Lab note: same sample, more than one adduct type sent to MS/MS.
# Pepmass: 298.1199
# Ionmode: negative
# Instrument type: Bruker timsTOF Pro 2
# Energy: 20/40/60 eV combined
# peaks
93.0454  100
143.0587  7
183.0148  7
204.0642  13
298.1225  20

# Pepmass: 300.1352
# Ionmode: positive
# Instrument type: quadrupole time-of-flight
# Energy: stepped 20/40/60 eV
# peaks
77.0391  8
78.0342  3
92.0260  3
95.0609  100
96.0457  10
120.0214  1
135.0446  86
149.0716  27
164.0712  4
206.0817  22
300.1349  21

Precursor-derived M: 299.1272 from 298.1199 as [M-H]-; 299.1279 from 300.1352 as [M+H]+.
Based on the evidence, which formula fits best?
C16H17N3O3
Top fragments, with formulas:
from the [M+H]+ precursor, 206.0817 C11H12NO3+, 149.0716 C8H9N2O+, 135.0446 C8H7O2+, 95.0609 C5H7N2+, 77.0391 C6H5+
SMILES:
COc1ccccc1C(=O)NCCC(=O)Nc1ccncc1
What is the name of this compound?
3-[(2-methoxyphenyl)formamido]-N-(pyridin-4-yl)propanamide
